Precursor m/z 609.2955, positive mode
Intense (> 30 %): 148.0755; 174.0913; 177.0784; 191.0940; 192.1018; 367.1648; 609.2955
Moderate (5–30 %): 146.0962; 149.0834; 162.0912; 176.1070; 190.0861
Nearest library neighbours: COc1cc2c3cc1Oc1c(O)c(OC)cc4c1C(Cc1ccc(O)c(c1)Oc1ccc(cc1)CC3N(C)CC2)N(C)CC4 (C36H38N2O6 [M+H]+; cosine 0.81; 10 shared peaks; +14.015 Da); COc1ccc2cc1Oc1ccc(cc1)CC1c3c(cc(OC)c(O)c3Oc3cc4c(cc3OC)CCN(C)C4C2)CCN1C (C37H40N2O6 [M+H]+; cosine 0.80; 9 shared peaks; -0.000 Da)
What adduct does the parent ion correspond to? [M+H]+
What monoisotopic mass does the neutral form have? 608.2886
Which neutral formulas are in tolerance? C22H45Cl2F3N10S (+0.6 ppm), C37H40N2O6 (-0.7 ppm), C27H47ClFN4O6P (-3.9 ppm); 262 CHNOPSFCl formulas within 5 ppm
Proposed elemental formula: C37H40N2O6
Based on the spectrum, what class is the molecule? Lignans, neolignans and related compounds
What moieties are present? phenol; methoxy; tertiary amine; benzene ring
Compound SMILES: COc1ccc2cc1Oc1ccc(cc1)CC1c3cc(c(OC)cc3CCN1C)Oc1c(O)c(OC)cc3c1C(C2)N(C)CC3
Which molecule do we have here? Fangchinoline
Most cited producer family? Menispermaceae
Instrument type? Orbitrap ID-X, MSn scans merged into one pseudo-MS2
Which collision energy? merged NCE 20/40/45/60
